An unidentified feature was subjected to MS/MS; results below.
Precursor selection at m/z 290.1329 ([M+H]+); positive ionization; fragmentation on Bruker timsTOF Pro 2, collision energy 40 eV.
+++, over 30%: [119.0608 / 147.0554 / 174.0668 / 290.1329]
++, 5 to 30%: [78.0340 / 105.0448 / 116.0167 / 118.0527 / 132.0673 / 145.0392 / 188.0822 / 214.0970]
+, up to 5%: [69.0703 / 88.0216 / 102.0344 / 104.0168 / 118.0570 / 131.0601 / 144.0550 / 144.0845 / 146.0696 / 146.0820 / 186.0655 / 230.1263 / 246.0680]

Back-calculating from [M+H]+, 290.1329 - 1.0073 yields a neutral mass of 289.1256 Da.
Filtering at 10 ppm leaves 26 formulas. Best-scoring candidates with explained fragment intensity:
C7H21ClFN7S +1.6 ppm, 62%
C15H19N3OS +2.6 ppm, 95%
C7H15F4N7O -6.2 ppm, 67%
Annotation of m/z 88.0216 as C3H6NS+ requires C15H19N3OS; C7H15F4N7O cannot supply it.
Looks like C15H19N3OS is the answer: fragments fit, +2.6 ppm, RDBE 8.
Which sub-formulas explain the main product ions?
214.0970 C12H12N3O+, loss of C3H8S
188.0822 C10H10N3O+, loss of C5H10S
174.0668 C9H8N3O+, loss of C6H12S
147.0554 C8H7N2O+, loss of C7H13NS
145.0392 C8H5N2O+, loss of C7H15NS
119.0608 C7H7N2+, loss of C8H13NOS
118.0527 C7H6N2+, loss of C8H14NOS
Suggested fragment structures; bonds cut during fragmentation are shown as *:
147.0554 *C(=O)c1cnc2ccccn12
145.0392 *C(=O)c1cnc2ccccn12
119.0608 *c1cnc2ccccn12
118.0527 *c1cnc2ccccn12
Spectrum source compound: CC(C)C1CN(C(=O)c2cnc3ccccn23)CCS1, C15H19N3OS.
